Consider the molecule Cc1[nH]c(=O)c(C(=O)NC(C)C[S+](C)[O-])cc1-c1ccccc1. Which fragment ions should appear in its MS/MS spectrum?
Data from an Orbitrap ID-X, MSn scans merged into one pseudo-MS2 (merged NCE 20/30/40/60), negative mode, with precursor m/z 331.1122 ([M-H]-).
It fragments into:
strong (>30%): 184.077 253.098 267.113 331.112
medium (5-30%): 41.998 142.066 168.045 226.087 227.082 254.106 316.088
weak (<5%): 40.019 82.030 141.071 209.072
